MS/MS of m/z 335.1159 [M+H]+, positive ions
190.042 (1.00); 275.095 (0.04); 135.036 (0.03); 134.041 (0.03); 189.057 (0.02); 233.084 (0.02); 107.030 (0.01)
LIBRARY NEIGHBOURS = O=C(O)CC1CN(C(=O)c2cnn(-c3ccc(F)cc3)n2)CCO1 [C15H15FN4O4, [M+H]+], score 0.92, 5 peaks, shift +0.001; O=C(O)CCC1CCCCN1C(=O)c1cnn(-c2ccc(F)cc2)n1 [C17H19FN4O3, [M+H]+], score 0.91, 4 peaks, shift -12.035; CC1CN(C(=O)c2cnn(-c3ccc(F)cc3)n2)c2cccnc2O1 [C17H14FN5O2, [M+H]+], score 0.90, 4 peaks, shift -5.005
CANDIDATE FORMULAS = C8H21ClFN6O3P (+0.3 ppm), C15H15FN4O4 (+2.7 ppm), C11H20ClN6O2P (+3.7 ppm), C9H24FN4O2PS2 (+7.2 ppm), C12H21F3O5S (+7.3 ppm); 79 CHNOPSFCl formulas within 10 ppm
FORMULA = C15H15FN4O4
FRAGMENTS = 275.095 C13H12FN4O2+; 190.042 C9H5FN3O+
NEUTRAL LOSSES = C2H4O2 (acetic acid) to 275.095
RDBE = 10
SMILES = O=C(O)CC1COCCN1C(=O)c1cnn(-c2ccc(F)cc2)n1
INSTRUMENT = Bruker timsTOF Pro 2
COLLISION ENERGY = 40 eV
CCS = 174.7
